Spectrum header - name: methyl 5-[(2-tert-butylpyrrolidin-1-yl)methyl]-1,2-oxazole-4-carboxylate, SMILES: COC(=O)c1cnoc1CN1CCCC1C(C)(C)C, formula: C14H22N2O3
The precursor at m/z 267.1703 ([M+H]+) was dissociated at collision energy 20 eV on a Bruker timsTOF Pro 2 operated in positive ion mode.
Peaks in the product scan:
(69.070, 0.06)
(111.118, 0.07)
(125.035, 0.06)
(137.035, 0.30)
(157.061, 0.03)
(165.067, 0.02)
(169.061, 0.15)
(235.144, 1.00)
(267.171, 0.53)
